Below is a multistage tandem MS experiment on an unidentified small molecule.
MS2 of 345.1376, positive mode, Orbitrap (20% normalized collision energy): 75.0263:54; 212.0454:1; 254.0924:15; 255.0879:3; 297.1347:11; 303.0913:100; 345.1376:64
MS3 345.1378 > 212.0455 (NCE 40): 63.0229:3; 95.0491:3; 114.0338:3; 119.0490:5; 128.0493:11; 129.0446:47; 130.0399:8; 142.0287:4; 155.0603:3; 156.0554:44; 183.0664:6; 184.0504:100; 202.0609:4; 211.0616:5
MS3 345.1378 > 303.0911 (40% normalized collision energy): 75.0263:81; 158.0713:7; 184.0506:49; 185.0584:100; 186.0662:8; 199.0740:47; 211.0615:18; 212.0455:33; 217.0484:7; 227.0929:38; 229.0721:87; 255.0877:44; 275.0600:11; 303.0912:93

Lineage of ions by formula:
C17H21N4O2S+ -(C6H15NS)-> C11H6N3O2+
C17H21N4O2S+ -(C3H6)-> C14H15N4O2S+
1. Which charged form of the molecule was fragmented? [M+H]+
2. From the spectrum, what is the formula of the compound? C17H20N4O2S
3. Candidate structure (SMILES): CSCCNC(=O)c1cc(-c2ccco2)nc2c1cnn2C(C)C
